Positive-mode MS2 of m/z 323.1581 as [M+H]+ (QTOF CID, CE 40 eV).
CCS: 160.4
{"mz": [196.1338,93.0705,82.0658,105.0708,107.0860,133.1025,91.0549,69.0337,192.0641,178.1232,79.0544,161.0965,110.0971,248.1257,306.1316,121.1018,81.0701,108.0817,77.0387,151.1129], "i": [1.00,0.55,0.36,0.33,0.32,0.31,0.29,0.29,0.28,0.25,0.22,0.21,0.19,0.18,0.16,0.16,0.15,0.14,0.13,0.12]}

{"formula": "C14H21F3N2O3", "groups": "amide, piperidine, trifluoromethyl", "smiles": "NC(=O)C1CCOC1CC1CCN(C(=O)CC(F)(F)F)CC1", "name": "(2R,3R)-2-{[1-(3,3,3-trifluoropropanoyl)piperidin-4-yl]methyl}oxolane-3-carboxamide"}
